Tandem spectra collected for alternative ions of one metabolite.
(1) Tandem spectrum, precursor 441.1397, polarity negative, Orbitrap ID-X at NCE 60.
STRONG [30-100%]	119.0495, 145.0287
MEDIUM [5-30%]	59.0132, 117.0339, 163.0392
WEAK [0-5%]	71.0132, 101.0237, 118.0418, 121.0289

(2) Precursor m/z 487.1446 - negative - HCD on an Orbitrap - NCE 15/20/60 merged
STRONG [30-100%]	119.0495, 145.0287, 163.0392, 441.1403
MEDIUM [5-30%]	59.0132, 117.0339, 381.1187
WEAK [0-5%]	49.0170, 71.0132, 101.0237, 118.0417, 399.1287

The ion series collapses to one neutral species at 442.1470 from 441.1397 as [M-H]-; 442.1464 from 487.1446 as [M+HCOO]-.
Proposed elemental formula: C20H26O11
Annotate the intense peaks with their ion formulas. from the [M+HCOO]- precursor, 163.0392 C9H7O3-; 145.0287 C9H5O2-; 119.0495 C8H7O-; 117.0339 C8H5O-; 59.0132 C2H3O2-
Assigned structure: CC(=O)OCC(COC1OC(CO)C(O)C(O)C1O)OC(=O)C=Cc1ccc(O)cc1
What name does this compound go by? Regaloside I
